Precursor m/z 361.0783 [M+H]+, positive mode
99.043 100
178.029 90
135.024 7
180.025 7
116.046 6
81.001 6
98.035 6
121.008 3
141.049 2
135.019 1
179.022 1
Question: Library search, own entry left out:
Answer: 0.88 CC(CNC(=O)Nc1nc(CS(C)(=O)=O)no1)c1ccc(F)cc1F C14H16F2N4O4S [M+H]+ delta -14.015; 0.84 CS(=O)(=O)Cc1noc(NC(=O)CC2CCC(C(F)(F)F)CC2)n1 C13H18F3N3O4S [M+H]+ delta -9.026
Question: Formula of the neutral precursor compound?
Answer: C13H14F2N4O4S
Question: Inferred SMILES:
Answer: c1(F)ccc(F)cc1CCNC(=O)Nc1nc(CS(C)(=O)=O)no1
Question: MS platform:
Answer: Bruker timsTOF Pro 2
Question: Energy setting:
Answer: 40 eV
Question: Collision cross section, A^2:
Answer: 178.9
